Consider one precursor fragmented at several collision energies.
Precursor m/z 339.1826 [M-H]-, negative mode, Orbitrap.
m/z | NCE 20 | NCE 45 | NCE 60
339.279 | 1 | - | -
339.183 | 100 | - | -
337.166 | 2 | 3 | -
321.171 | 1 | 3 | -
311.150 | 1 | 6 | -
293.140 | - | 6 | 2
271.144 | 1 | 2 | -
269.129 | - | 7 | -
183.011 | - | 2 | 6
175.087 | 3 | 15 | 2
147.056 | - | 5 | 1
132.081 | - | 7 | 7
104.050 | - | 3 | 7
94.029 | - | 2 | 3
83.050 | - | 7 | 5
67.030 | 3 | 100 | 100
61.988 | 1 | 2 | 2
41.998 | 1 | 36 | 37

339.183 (C19H23N4O2-) is most intense at low collision energy but is overtaken by 67.030 (C3H3N2-) at high collision energy.
formula	C19H24N4O2
smiles	O=C(NC1CC(Cn2cccn2)CC1O)c1ccc(C2CCC2)nc1
